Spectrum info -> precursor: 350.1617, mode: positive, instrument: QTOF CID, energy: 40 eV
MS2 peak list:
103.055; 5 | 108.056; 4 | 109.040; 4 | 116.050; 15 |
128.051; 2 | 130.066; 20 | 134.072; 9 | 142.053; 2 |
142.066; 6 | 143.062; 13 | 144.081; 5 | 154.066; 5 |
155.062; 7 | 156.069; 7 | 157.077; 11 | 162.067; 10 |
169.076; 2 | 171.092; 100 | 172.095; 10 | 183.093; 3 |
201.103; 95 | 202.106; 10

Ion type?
[M+H]+
Candidate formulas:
C14H22F3N5S (-1.1 ppm), C19H19N5O2 (+1.6 ppm), C16H23N5O2S (-8.1 ppm); 55 CHNOPSFCl formulas within 10 ppm
Which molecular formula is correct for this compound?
C19H19N5O2
What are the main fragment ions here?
201.103 C12H13N2O+, 171.092 C11H11N2+, 143.062 C9H7N2+, 130.066 C9H8N+, 116.050 C8H6N+
What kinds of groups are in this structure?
tertiary amine; nitrile; benzene ring; morpholine; pyrazole
Top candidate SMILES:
Cn1cc(-c2cc(CN3CCOC(c4cccc(C#N)c4)C3)on2)cn1
